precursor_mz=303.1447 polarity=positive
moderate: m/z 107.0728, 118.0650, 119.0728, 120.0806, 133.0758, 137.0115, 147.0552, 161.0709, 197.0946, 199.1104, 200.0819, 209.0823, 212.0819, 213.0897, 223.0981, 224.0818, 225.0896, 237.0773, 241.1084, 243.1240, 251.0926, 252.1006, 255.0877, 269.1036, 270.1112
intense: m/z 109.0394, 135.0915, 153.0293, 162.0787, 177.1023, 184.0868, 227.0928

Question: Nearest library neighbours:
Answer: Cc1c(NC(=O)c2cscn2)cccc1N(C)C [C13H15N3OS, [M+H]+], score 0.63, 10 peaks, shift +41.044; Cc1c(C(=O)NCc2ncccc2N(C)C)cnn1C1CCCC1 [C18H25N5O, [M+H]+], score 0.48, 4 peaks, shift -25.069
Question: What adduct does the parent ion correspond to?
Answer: [M+H]+
Question: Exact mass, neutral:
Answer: 302.1379
Question: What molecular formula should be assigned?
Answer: C15H18N4O3
Question: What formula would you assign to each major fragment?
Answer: 227.0928 C12H11N4O+; 184.0868 C11H10N3+; 162.0787 C9H10N2O+; 153.0293 C6H5N2O3+; 135.0915 C8H11N2+
Question: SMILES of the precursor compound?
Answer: Cc1c(NC(=O)c2c(C(=O)O)cnn2C)cccc1N(C)C
Question: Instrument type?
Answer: Orbitrap ID-X
Question: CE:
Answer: NCE 60
